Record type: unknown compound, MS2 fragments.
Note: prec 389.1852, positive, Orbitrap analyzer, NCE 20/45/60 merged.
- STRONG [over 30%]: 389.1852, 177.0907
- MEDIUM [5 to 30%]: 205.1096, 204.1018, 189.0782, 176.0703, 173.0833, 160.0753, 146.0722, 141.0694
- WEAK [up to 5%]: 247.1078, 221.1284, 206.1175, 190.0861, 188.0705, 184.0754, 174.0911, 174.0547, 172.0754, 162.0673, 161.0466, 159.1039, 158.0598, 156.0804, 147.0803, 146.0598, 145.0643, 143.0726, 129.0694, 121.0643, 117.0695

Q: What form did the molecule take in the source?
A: [M+H]+
Q: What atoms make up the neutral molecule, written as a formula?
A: C24H24N2O3
Q: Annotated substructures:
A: amide; methoxy; benzene ring
Q: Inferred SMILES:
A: COc1cc2c(cc1OC)C(=NNC(=O)Cc1cccc3ccccc13)CCC2
